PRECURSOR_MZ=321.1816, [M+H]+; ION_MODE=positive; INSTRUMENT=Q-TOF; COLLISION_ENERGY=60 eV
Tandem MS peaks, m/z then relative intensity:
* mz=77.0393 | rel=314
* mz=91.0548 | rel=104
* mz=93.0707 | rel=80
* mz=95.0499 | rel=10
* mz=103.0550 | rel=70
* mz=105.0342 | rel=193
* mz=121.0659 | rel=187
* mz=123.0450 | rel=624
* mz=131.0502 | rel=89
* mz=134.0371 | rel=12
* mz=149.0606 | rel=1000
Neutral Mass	320.1736
Precursor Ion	C17H25N2O4+
Fragments	149.0606 C9H9O2+, 123.0450 C7H7O2+, 77.0393 C6H5+
Diagnostic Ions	91.0548 = benzyl/tropylium, 77.0393 = phenyl
Formula	C17H24N2O4
Rdbe	7
Groups	amide; alcohol; tertiary amine; benzene ring; piperidine
Smiles	CNC(=O)CC1(O)CCCN(Cc2ccc3c(c2)OCCO3)C1
Name	2-{1-[(2,3-dihydro-1,4-benzodioxin-6-yl)methyl]-3-hydroxypiperidin-3-yl}-N-methylacetamide
